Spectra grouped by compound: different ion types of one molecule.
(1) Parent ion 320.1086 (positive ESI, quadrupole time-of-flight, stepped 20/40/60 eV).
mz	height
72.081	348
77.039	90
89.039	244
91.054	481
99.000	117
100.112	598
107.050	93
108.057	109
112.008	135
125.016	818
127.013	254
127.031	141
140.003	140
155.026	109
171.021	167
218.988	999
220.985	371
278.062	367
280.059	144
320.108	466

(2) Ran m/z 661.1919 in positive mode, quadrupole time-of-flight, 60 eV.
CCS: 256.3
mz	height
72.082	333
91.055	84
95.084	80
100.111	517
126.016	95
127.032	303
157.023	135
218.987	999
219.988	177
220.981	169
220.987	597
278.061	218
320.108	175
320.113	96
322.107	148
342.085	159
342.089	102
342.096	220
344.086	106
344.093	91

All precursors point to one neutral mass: 319.1013 from 320.1086 as [M+H]+; 319.1013 from 661.1919 as [2M+Na]+.
{"formula": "C14H22ClNO3S", "fragments": "from the [2M+Na]+ precursor, 100.111 C6H14N+, 95.084 C7H11+, 91.055 C7H7+, 72.082 C4H10N+", "smiles": "CCCN(CCC)S(=O)(=O)c1cc(Cl)c(C)cc1OC"}
